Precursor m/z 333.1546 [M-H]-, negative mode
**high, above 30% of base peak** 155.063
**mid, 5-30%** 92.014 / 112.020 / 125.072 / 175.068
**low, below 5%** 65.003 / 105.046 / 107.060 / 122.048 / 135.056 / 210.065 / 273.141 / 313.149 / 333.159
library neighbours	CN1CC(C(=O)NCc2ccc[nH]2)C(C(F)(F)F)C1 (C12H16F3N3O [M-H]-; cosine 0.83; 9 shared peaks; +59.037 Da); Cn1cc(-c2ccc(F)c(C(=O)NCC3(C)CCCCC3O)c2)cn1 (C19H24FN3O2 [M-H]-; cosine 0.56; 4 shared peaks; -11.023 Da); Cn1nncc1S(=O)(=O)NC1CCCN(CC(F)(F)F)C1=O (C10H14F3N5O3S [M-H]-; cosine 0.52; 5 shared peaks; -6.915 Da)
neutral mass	334.1617
formula	C14H21F3N4O2
fragments	155.063 C7H8FN2O-, 135.056 C7H7N2O-, 125.072 C6H9N2O-, 107.060 C6H7N2-, 92.014 C5H2NO-
smiles	CC(C)c1noc(CCNC(=O)C2CN(C)CC2C(F)(F)F)n1
instrument	Bruker timsTOF Pro 2
collision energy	20/40/60 eV combined
ccs	191.4
